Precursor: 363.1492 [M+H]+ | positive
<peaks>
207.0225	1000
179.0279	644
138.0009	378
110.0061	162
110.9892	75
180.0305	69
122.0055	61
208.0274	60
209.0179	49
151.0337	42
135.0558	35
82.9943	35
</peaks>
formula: C17H22N4O3S
precursor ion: C17H23N4O3S+
fragments: 207.0225 C9H7N2O2S+; 179.0279 C8H7N2OS+; 151.0337 C7H7N2S+; 135.0558 C7H7N2O+
smiles: Cc1c(C(=O)N2CCN(C(=O)C(C)C)CC2)sc2ncn(C)c(=O)c12
name: 3,5-dimethyl-6-[4-(2-methylpropanoyl)piperazine-1-carbonyl]-3H,4H-thieno[2,3-d]pyrimidin-4-one
instrument: Bruker timsTOF Pro 2
collision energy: 60 eV
ccs: 190.1
